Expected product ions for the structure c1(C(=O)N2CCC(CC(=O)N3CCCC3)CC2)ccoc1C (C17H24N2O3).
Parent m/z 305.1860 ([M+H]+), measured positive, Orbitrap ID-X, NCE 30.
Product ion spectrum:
[72.0807, 6] = C4H10N+|[109.0284, 100] = C6H5O2+|[179.1544, 31] = C11H19N2+|[180.1385, 2] = C11H18NO+|[223.1444, 10] = C12H19N2O2+|[305.1864, 5] = C17H25N2O3+
